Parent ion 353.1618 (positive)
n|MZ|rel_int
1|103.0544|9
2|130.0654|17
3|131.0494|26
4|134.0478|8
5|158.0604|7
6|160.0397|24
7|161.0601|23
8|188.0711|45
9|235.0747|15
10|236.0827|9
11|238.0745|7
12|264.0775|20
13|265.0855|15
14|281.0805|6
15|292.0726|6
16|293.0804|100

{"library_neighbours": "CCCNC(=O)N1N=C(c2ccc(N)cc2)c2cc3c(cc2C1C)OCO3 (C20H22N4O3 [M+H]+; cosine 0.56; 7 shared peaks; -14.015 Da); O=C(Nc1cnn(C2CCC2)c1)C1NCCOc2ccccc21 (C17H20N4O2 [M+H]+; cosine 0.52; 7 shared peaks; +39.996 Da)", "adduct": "[M+H]+", "candidate_formulas": "C13H26Cl2N6O (0.0 ppm), C13H25ClF4N2O2 (+1.3 ppm), C19H20N4O3 (+2.8 ppm), C19H20F4N2 (-4.9 ppm); 30 CHNOPSFCl formulas within 5 ppm", "formula": "C19H20N4O3", "precursor_ion": "C19H21N4O3+", "fragments": "264.0775 C15H10N3O2+; 188.0711 C11H10NO2+; 161.0601 C10H9O2+; 160.0397 C9H6NO2+; 131.0494 C9H7O+", "smiles": "CNC(=O)N1N=C(c2ccc(N)cc2)c2cc3c(cc2CC1C)OCO3", "instrument": "Orbitrap ID-X", "collision_energy": "NCE 60%"}
